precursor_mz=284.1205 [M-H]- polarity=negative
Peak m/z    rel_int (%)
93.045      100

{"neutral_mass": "285.1277", "candidate_formulas": "C10H24ClN3O2S (0.0 ppm), C16H16FN3O (+0.1 ppm), C8H20FN5O3S (+2.4 ppm), C11H16F5N3 (+4.7 ppm), C9H13F2N9 (+5.5 ppm); 21 CHNOPSFCl formulas within 10 ppm", "formula": "C16H16FN3O", "name": "3-(3-fluorophenyl)-N-(pyridin-3-yl)pyrrolidine-1-carboxamide", "smiles": "O=C(Nc1cccnc1)N1CCC(c2cccc(F)c2)C1", "instrument": "Bruker timsTOF Pro 2", "collision_energy": "60 eV", "ccs": "191.0"}
